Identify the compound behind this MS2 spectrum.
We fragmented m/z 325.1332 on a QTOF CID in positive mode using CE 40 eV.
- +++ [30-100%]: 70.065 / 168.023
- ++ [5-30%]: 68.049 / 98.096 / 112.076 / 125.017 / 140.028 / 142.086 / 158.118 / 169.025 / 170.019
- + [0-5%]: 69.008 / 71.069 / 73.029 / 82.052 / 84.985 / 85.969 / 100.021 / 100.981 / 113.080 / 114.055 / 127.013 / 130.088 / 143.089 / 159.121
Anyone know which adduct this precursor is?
[M+H]+
Proposed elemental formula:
C14H20N4O3S
What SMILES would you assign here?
CCOC(=O)CCN(C(=O)Nc1nnc(C2CC2)s1)C1CC1
